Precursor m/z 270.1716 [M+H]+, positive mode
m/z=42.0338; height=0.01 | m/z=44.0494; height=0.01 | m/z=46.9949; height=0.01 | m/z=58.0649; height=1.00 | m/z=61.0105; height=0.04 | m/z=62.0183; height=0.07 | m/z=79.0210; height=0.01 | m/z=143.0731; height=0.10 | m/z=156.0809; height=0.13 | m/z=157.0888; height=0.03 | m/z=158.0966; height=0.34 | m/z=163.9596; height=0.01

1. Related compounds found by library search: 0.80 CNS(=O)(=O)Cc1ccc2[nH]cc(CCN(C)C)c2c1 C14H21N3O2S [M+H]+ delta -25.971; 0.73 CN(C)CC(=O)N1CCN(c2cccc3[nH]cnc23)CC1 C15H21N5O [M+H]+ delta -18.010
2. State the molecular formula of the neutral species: C15H19N5
3. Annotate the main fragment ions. 158.0966 C11H12N+; 157.0888 C11H11N+; 156.0809 C11H10N+; 143.0731 C10H9N+; 58.0649 C3H8N+
4. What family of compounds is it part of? Organoheterocyclic compounds > Indoles and derivatives > Tryptamines and derivatives
5. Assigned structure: CN(C)CCc1c[nH]c2ccc(Cn3cncn3)cc12
6. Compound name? rizatriptan
7. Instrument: Orbitrap ID-X
8. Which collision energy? 60% (normalized)
